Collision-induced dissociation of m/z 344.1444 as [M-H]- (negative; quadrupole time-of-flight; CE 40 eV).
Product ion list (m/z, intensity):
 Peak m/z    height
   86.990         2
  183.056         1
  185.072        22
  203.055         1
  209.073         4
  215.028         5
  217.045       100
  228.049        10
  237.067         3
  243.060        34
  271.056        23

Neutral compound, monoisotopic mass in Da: 345.1511. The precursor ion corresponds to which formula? C18H22N3O2S-. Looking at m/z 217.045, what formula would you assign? C11H9N2OS-. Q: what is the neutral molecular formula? C18H23N3O2S. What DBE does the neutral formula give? 9. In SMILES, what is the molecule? Cc1c(-c2ccccc2)[nH]c(SC(C)C(=O)N(C)C(C)C)nc1=O.
